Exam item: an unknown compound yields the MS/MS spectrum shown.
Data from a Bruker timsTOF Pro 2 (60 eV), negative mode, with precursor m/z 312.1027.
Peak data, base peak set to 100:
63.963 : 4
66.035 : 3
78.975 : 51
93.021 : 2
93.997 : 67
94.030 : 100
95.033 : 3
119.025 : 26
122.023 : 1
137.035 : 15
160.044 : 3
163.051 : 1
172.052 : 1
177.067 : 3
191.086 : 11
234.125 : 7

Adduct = [M-H]-
Neutral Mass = 313.1096
Formula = C13H19N3O4S
Groups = amide, phenol, sulfonamide, pyridine
Name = 3-hydroxy-N-[(2-methanesulfonamidocyclopentyl)methyl]pyridine-2-carboxamide
Smiles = c1(O)cccnc1C(=O)NCC1CCCC1NS(C)(=O)=O
